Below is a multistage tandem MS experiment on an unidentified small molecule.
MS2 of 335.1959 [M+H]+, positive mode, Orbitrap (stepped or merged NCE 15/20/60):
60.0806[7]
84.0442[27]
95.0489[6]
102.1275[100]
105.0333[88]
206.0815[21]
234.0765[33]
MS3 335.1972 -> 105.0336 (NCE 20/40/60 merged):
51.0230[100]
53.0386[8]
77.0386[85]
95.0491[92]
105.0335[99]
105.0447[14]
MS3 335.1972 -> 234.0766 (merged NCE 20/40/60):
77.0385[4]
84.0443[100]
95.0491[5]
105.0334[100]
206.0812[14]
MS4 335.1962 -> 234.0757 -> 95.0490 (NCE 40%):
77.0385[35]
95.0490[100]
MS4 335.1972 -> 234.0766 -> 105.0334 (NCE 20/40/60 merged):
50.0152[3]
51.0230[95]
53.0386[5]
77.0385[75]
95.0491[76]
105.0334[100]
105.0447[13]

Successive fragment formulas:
C18H27N2O4+ -(C11H22N2O3)-> C7H5O+
C18H27N2O4+ -(C6H15N)-> C12H12NO4+ -(C6H5NO3)-> C6H7O+
C18H27N2O4+ -(C6H15N)-> C12H12NO4+ -(C5H7NO3)-> C7H5O+
Question: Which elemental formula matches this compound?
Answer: C18H26N2O4
Question: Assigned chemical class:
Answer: Organic acids and derivatives > Carboxylic acids and derivatives > Amino acids, peptides, and analogues
Question: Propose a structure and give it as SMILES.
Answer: CCCN(CCC)C(=O)C(CCC(=O)O)NC(=O)c1ccccc1
Question: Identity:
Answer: proglumide
